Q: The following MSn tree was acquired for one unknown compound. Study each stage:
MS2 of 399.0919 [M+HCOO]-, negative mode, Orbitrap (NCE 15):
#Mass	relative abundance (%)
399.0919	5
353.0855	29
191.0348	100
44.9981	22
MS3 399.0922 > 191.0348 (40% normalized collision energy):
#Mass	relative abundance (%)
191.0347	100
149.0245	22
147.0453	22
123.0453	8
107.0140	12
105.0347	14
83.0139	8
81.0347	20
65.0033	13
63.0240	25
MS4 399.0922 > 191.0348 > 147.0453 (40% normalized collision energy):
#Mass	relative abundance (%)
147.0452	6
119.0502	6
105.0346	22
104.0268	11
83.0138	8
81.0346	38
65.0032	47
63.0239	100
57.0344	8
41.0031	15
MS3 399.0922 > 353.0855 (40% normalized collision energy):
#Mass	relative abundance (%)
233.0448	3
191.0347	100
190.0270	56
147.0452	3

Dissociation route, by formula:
C17H19O11- -(C7H12O7)-> C10H7O4- -(CO2)-> C9H7O2-
C17H19O11- -(CH2O2)-> C16H17O9-
Neutral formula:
C16H18O9
Natural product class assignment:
Polyketides > Chromanes
What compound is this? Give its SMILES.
Cc1cc(=O)c2c(O)cc(OC3OC(CO)C(O)C(O)C3O)cc2o1
What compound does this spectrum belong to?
Undulatoside A
Taxa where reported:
Sinoadina racemosa, Pancratium biflorum, Helichrysum arenarium
